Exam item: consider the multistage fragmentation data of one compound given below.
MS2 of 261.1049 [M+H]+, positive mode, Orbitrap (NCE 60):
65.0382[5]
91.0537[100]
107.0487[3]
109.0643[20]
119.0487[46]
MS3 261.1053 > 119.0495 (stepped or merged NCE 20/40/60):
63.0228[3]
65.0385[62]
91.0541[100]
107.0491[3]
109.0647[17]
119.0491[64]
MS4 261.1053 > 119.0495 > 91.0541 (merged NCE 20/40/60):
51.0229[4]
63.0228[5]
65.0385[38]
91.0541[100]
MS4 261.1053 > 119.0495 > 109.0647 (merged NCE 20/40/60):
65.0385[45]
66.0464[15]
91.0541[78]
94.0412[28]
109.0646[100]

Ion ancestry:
C14H17N2OS+ -(C6H10N2S)-> C8H7O+ -(CO)-> C7H7+
FORMULA	C14H16N2OS
SMILES	s1c(C(C)C)cnc1NC(=O)c1ccccc1C
